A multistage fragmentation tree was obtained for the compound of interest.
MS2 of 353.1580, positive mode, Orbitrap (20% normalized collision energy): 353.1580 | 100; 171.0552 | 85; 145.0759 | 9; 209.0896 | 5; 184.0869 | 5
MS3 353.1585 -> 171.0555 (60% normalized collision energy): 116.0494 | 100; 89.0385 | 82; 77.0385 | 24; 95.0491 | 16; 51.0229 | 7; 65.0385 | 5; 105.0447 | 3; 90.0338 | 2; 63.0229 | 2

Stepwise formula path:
C17H20F3N4O+ -(C7H13F3N2)-> C10H7N2O+
What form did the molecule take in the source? [M+H]+
Based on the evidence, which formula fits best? C17H19F3N4O
In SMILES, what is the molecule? O=C(NCC1CCN(CC(F)(F)F)C1)c1cncn1-c1ccccc1
